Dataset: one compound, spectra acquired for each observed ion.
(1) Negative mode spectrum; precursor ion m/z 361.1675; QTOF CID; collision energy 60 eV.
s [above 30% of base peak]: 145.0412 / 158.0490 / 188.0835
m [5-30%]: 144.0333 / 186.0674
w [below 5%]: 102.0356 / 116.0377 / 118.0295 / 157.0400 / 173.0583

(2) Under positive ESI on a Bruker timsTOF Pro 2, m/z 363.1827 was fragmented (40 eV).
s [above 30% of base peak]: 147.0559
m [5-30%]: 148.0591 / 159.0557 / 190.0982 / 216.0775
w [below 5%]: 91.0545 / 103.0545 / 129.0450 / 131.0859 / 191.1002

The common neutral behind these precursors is 362.1748 from 361.1675 as [M-H]-; 362.1754 from 363.1827 as [M+H]+.
FORMULA	C21H22N4O2
FRAGMENTS	from the [M-H]- precursor, 188.0835 C10H10N3O-; 186.0674 C10H8N3O-; 158.0490 C9H6N2O-; 145.0412 C8H5N2O-; 144.0333 C8H4N2O-
SMILES	CN(Cc1nc2ccccc2c(=O)[nH]1)C(=O)NCC1(c2ccccc2)CC1
